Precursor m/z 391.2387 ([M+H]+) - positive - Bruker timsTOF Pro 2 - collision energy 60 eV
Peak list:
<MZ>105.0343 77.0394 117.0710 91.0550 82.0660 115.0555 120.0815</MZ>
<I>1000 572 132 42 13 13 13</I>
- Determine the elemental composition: C25H30N2O2
- Notes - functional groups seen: amide; benzene ring; piperidine; pyrrolidine
- What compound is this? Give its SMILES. CC1(C)CC(c2ccccc2)CN1C(=O)C1CCN(C(=O)c2ccccc2)CC1
